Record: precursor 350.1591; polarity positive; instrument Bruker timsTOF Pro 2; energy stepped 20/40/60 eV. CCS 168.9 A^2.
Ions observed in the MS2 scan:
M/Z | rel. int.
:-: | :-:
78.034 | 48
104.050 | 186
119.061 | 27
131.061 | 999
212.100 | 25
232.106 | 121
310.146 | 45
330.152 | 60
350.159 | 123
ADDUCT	[M+H]+
NEUTRAL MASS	349.1514
PRECURSOR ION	C17H19F3N5+
FORMULA	C17H18F3N5
GROUPS	secondary amine; pyridine; imidazole; pyrazole; trifluoromethyl
SMILES	FC(F)(F)c1cn2c(n1)CCC(CNCc1cnn3ccccc13)C2
